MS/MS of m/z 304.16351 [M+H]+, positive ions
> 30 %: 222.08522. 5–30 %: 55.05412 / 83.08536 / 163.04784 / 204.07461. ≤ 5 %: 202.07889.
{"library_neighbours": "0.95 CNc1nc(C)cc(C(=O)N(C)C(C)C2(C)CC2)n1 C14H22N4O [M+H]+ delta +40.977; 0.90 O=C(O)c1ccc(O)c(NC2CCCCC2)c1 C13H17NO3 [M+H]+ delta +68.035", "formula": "C14H20F3N3O", "rdbe": "5", "smiles": "Cc1cc(C(F)(F)F)nn1CC(=O)N(C)C1CCCCC1", "instrument": "Orbitrap ID-X", "collision_energy": "NCE 30%"}
